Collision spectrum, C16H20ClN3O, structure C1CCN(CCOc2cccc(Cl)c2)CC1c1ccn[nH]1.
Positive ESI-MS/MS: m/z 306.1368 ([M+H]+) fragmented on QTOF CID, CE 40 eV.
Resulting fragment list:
81.0452 / 39 C4H5N2+, 96.0814 / 48 C6H10N+, 108.0686 / 26 C6H8N2+
120.0687 / 89 C7H8N2+, 135.0926 / 74 C8H11N2+, 178.1348 / 44
224.0846 / 100 C12H15ClNO+, 306.1381 / 28 C16H21ClN3O+
CCS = 175.6
